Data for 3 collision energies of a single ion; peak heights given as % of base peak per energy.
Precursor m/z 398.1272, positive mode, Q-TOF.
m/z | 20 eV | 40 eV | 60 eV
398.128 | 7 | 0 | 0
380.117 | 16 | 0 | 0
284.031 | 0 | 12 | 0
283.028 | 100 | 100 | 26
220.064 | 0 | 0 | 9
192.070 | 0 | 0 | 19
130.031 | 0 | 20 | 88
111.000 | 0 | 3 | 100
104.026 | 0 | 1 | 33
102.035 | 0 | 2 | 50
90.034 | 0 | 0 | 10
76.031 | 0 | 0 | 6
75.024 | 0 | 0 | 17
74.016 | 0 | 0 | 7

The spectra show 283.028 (C15H8ClN2O2+) as the strongest signal at low energy, with 111.000 (C6H4Cl+) taking its place at high energy.
What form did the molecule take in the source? [M+H]+. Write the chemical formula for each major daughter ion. 380.117 C21H19ClN3O2+; 283.028 C15H8ClN2O2+; 130.031 C8H4NO+; 111.000 C6H4Cl+; 102.035 C7H4N+; 90.034 C6H4N+; 75.024 C6H3+. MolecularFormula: C21H20ClN3O3. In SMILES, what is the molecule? CC1(O)CCCN(C(=O)c2ccccc2-c2nc(-c3cccc(Cl)c3)no2)C1. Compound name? 1-{2-[3-(3-chlorophenyl)-1,2,4-oxadiazol-5-yl]benzoyl}-3-methylpiperidin-3-ol.
